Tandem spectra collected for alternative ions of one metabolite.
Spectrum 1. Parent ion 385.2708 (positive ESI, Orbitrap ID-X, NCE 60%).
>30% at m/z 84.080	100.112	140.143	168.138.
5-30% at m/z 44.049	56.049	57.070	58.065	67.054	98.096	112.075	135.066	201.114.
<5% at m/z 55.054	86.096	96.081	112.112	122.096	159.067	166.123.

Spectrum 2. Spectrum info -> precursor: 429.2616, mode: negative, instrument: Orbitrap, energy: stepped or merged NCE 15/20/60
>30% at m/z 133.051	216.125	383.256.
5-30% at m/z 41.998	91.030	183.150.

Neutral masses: 384.2635 from 385.2708 as [M+H]+; 384.2634 from 429.2616 as [M+HCOO]-.
Formula	C21H32N6O
Fragments	from the [M+HCOO]- precursor, 383.256 C21H31N6O-; 216.125 C11H14N5-; 183.150 C10H19N2O-; 133.051 C6H5N4-; 41.998 CNO-
Smiles	CC(C)CN1CCCC(C(=O)NCC(Nc2ncnn3cccc23)C2CC2)C1
Name	N-[2-cyclopropyl-2-({pyrrolo[2,1-f][1,2,4]triazin-4-yl}amino)ethyl]-1-(2-methylpropyl)piperidine-3-carboxamide
